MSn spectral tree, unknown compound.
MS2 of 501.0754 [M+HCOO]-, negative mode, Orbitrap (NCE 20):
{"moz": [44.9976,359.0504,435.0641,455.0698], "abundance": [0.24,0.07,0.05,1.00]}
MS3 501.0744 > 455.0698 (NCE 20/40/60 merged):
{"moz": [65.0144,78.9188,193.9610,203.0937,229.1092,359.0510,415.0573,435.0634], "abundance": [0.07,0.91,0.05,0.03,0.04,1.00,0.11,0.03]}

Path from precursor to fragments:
C20H21BrF3N4O3- -(CH2O2)-> C19H19BrF3N4O-
Question: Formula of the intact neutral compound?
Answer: C19H20BrF3N4O
Question: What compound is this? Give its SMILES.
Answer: O=C(c1cc2n(n1)C(C(F)(F)F)CC(c1ccc(Br)cc1)N2)N1CCCCC1
